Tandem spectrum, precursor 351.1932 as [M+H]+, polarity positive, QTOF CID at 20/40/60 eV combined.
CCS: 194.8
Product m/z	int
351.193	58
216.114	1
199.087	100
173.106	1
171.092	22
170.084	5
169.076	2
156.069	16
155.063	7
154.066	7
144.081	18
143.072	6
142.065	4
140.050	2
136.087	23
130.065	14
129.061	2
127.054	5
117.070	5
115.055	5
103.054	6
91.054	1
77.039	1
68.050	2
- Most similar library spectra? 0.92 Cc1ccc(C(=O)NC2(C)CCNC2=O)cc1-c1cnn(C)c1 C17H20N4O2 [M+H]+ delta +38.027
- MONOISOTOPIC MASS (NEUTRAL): 350.1855
- Formula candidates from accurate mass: C16H31O6P (+0.3 ppm), C19H22N6O (+1.2 ppm), C17H27N4O2P (-3.5 ppm), C10H25F3N6O4 (-8.6 ppm); 43 CHNOPSFCl formulas within 10 ppm
- Which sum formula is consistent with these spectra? C19H22N6O
- Formula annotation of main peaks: 199.087 C12H11N2O+; 171.092 C11H11N2+; 156.069 C10H8N2+; 155.063 C10H7N2+; 154.066 C11H8N+; 144.081 C10H10N+; 136.087 C7H10N3+; 130.065 C9H8N+
- Give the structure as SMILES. Cc1nc2n(n1)CCCC2NC(=O)c1ccc(C)c(-c2cnn(C)c2)c1
